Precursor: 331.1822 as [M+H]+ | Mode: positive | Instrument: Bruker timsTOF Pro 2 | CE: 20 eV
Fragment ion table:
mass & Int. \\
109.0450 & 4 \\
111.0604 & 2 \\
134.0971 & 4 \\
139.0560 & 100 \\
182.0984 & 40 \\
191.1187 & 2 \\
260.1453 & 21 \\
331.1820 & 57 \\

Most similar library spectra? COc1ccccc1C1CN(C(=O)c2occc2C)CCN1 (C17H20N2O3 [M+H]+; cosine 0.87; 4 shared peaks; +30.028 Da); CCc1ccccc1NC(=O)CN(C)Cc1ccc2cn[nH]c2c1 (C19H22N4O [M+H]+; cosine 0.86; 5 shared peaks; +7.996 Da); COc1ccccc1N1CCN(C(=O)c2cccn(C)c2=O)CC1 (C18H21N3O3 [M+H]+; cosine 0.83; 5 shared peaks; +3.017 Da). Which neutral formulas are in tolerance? C19H23FN2O2 (+1.7 ppm), C17H28FO3P (-3.3 ppm), C15H19FN8 (+9.9 ppm), C16H24F6 (-10.0 ppm); 37 CHNOPSFCl formulas within 10 ppm. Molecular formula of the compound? C19H23FN2O2. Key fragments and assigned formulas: 182.0984 C10H13FNO+, 139.0560 C8H8FO+, 109.0450 C7H6F+. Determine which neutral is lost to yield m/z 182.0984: C9H11NO. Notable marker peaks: 109.0450 = fluorobenzyl. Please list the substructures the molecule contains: amide, methoxy, tertiary amine, benzene ring, aryl fluoride. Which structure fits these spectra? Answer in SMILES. COc1ccc(F)cc1CN(C)CC(=O)Nc1cccc(C)c1C.
